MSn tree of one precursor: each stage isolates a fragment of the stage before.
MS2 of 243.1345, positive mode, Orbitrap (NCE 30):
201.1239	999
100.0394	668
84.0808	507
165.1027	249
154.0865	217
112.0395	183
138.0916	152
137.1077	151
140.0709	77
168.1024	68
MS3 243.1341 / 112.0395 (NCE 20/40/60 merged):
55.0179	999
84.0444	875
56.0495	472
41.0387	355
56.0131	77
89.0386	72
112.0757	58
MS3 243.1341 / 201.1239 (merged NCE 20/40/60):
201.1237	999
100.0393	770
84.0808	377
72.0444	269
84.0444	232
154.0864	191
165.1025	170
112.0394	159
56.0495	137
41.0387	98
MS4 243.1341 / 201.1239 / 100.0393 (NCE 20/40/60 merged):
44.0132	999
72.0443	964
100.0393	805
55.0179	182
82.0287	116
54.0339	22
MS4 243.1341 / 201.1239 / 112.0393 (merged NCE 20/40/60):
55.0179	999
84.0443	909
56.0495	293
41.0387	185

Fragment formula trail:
C11H19N2O4+, minus C6H13NO2 gives C5H6NO2+
C11H19N2O4+, minus C2H2O gives C9H17N2O3+, minus C5H11NO gives C4H6NO2+
C11H19N2O4+, minus C2H2O gives C9H17N2O3+, minus C4H11NO gives C5H6NO2+
1. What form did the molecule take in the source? [M+H]+
2. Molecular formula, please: C11H18N2O4
3. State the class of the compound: Organic acids and derivatives > Carboxylic acids and derivatives > Carboxylic acid derivatives
4. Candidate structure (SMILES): C(CCCN(O)C(C)=O)CN1C(=O)CCC1=O
5. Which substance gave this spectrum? UNII-73HDP58ZFK
